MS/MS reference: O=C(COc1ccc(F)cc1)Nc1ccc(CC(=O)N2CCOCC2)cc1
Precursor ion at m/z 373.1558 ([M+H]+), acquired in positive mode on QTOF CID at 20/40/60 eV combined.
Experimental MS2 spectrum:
high (above 30% of base peak): 88.076 118.066 119.073 258.093 373.157
mid (5-30%): 105.070 106.065 148.076
CCS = 201.0
